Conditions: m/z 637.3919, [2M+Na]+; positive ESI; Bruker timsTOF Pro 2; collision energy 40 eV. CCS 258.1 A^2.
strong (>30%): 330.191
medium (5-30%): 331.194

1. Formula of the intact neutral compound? C15H25N5O2
2. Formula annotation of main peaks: 330.191 C15H25N5NaO2+
